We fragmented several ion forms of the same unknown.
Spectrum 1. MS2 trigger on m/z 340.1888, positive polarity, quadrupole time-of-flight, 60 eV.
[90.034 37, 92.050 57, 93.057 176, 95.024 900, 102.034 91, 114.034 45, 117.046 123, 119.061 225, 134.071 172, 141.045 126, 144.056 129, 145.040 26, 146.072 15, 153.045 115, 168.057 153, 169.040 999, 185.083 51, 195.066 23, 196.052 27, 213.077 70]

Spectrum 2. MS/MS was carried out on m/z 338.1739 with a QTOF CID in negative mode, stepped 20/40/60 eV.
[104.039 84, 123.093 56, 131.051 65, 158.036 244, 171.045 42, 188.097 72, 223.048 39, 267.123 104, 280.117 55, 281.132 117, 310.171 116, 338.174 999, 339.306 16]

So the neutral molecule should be 339.1815 from 340.1888 as [M+H]+, 339.1812 from 338.1739 as [M-H]-.
Q: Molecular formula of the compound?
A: C17H21N7O
Q: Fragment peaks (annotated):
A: from the [M+H]+ precursor, 169.040 C10H5N2O+, 134.071 C7H8N3+, 119.061 C7H7N2+, 95.024 C4H3N2O+, 93.057 C6H7N+
Q: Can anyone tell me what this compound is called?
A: 1-tert-butyl-N-[3-(1-ethyl-1H-1,2,3,4-tetrazol-5-yl)phenyl]-1H-pyrazole-4-carboxamide
Q: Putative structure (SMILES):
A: CCn1nnnc1-c1cccc(NC(=O)c2cnn(C(C)(C)C)c2)c1
